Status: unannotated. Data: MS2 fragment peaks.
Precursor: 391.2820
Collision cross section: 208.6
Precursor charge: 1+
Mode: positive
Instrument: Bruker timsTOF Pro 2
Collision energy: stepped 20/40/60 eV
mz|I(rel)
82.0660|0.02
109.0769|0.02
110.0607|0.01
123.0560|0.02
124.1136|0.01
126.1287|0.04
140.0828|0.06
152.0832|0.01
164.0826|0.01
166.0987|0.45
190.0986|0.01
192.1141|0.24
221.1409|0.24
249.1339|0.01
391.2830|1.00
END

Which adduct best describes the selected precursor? [M+H]+
Give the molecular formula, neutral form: C20H34N6O2
Write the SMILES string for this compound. COc1cc(C)nc(N2CCN(CC(=O)NC3CCN(C(C)C)CC3)CC2)n1
